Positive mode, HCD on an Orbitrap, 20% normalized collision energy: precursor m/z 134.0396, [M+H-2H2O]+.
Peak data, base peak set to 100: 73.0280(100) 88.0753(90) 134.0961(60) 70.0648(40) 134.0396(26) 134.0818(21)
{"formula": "C8H8FNO2"}
